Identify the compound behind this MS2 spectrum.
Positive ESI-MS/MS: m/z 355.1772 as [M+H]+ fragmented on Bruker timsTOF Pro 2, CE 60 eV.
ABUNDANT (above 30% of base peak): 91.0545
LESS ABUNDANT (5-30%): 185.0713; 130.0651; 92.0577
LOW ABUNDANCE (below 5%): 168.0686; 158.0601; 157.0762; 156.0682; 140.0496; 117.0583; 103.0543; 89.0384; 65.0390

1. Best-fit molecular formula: C19H22N4O3
2. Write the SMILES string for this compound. NC(=O)C12CCOCC1CN(C(=O)c1ccn(Cc3ccccc3)n1)C2
